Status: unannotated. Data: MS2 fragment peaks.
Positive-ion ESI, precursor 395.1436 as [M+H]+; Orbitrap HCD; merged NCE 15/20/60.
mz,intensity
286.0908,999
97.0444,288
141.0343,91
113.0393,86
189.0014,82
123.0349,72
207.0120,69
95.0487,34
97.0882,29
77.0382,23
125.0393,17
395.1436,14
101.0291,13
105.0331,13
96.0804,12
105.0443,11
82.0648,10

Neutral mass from [M+H]+: 395.1436 - 1.0073 = 394.1363 Da.
Formula: C19H23FN2O4S, +0.2 ppm, RDBE 9 (one of 77 candidates at 5 ppm).
Proposed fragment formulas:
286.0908 C13H17FNO3S+, loss of C6H7NO
189.0014 C7H6FO3S+, loss of C12H18N2O
113.0393 C6H6FO+, loss of C13H18N2O3S
97.0444 C6H6F+, loss of C13H18N2O4S
95.0487 C6H7O+, loss of C13H17FN2O3S
Substructures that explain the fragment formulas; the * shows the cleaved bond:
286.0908 *CC1CCN(S(=O)(=O)c2cc(F)ccc2OC)CC1
189.0014 *S(=O)(=O)c1cc(F)ccc1OC
113.0393 *Oc1ccc(F)cc1*
97.0444 *c1ccc(F)cc1*
Match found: C19H23FN2O4S / COc1ccc(F)cc1S(=O)(=O)N1CCC(COc2ncccc2C)CC1
Exact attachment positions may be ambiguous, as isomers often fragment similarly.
